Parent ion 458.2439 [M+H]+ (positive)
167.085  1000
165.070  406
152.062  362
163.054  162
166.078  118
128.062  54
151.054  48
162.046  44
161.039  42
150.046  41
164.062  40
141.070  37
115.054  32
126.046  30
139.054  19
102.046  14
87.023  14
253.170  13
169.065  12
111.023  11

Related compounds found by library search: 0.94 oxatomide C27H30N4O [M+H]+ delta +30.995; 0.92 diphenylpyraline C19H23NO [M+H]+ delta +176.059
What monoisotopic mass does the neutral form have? 457.2365
Which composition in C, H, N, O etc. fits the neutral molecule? C28H31N3O3
Notes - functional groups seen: ester; methoxy; tertiary amine; urea; benzene ring; piperazine
Report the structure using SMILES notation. COC(=O)C(Cc1ccccc1)NC(=O)N1CCN(C(c2ccccc2)c2ccccc2)CC1
MS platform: Orbitrap ID-X, MSn scans merged into one pseudo-MS2
CE: NCE 15/20/40/60 merged
